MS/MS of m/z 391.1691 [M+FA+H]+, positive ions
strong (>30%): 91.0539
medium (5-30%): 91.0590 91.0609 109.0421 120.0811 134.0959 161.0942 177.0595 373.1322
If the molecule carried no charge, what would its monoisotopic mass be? 344.1558
Which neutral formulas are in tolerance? C19H24N2O2S (+1.4 ppm), C17H29O3PS (-3.4 ppm), C14H30FO4PS (-6.7 ppm); 64 CHNOPSFCl formulas within 10 ppm
Write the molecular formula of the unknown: C19H24N2O2S
Major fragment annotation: 134.0959 C9H12N+, 120.0811 C8H10N+, 91.0539 C7H7+
Output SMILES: c1(C2CCCN(C(=O)c3ccccc3COC)C2)nc(C)c(C)s1
Instrument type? Bruker timsTOF Pro 2
Which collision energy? 60 eV
Collision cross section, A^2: 192.5
